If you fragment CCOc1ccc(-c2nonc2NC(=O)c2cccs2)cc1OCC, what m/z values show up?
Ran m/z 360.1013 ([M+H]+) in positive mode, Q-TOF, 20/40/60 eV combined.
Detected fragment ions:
productMz 109.029 | relInt 0.15; productMz 110.991 | relInt 0.78 | ann C5H3OS+; productMz 135.033 | relInt 0.39; productMz 137.024 | relInt 0.17; productMz 191.095 | relInt 0.24; productMz 273.034 | relInt 0.18; productMz 301.065 | relInt 0.45; productMz 330.104 | relInt 1.00
Collision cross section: 185.8
